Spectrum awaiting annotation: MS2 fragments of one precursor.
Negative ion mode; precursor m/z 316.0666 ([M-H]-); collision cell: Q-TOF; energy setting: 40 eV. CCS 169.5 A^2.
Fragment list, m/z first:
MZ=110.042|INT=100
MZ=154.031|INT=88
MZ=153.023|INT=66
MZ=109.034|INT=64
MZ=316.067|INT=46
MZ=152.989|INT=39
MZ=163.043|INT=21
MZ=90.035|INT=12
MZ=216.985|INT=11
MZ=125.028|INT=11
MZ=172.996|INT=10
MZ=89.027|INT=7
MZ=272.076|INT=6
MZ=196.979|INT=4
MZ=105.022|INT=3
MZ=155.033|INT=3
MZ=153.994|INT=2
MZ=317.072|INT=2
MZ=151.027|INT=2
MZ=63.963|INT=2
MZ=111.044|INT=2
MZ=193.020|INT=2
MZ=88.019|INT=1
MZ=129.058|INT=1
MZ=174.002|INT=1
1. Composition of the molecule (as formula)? C13H16FNO5S
2. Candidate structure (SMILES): O=C(O)c1ccc(F)c(NS(=O)(=O)CC2CCCCO2)c1
